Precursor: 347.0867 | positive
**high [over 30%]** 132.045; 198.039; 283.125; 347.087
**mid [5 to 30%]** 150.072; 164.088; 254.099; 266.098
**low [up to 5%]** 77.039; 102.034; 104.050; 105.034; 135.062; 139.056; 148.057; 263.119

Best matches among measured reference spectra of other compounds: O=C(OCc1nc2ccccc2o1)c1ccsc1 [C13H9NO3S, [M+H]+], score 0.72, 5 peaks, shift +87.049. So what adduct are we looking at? [M+H]+. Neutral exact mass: 346.0787. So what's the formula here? C17H15FN2O3S. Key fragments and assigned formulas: 198.039 C9H9FNOS+; 150.072 C9H9FN+; 132.045 C8H6NO+; 104.050 C7H6N+; 77.039 C6H5+. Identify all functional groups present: sulfonamide; benzene ring; aryl fluoride. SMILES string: O=S(=O)(Cc1noc2ccccc12)N1CCc2cc(F)ccc2C1. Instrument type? Bruker timsTOF Pro 2. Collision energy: 20 eV. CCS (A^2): 174.4.
